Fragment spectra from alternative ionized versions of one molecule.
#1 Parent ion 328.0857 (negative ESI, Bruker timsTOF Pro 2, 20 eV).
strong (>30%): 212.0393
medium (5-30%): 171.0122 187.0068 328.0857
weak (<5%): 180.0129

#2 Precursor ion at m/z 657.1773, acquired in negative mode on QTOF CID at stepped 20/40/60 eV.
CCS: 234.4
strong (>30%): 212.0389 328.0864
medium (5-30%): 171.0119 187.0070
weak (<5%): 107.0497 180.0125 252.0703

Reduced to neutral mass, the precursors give 329.0930 from 328.0857 as [M-H]-; 329.0923 from 657.1773 as [2M-H]-.
{"formula": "C14H19NO6S", "fragments": "from the [2M-H]- precursor, 328.0864 C14H18NO6S-; 212.0389 C9H10NO3S-; 187.0070 C7H7O4S-; 180.0125 C8H6NO2S-; 171.0119 C7H7O3S-", "smiles": "COc1ccccc1S(=O)(=O)N1CC(C)(C)OCC1C(=O)O"}
